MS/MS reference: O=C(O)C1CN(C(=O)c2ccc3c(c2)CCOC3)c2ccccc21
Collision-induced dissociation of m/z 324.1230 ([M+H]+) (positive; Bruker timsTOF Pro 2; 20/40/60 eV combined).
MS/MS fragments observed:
mz 77.039; intensity 7.6; ion C6H5+ / mz 79.054; intensity 5.1; ion C6H7+ / mz 103.055; intensity 21.9; ion C8H7+ / mz 105.070; intensity 8.6; ion C8H9+ / mz 118.066; intensity 2.7; ion C8H8N+ / mz 133.066; intensity 15.9; ion C9H9O+ / mz 161.061; intensity 100.0; ion C10H9O2+ / mz 324.123; intensity 7.9; ion C19H18NO4+
